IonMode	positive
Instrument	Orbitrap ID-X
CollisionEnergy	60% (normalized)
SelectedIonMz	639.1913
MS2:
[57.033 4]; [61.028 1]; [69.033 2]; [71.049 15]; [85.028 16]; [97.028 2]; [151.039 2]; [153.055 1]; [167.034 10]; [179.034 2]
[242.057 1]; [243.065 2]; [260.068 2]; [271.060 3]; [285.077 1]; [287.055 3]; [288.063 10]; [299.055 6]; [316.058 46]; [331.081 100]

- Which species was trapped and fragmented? [M+H]+
- Possible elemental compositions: C29H34O16 (-1.0 ppm), C20H30ClF6N10O3P (+1.2 ppm), C22H30F4N10O4S2 (+1.8 ppm), C20H36F2N6O11S2 (-1.8 ppm), C35H24ClFN10 (-2.8 ppm); 553 CHNOPSFCl formulas within 5 ppm
- What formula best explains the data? C29H34O16
- To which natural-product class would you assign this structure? Shikimates and Phenylpropanoids / Flavonoids
- Give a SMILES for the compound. COc1cc(O)c2c(=O)c(OC3OC(COC4OC(C)C(O)C(O)C4O)C(O)C(O)C3O)c(-c3ccc(OC)c(O)c3)oc2c1
- Name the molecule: Ombuoside
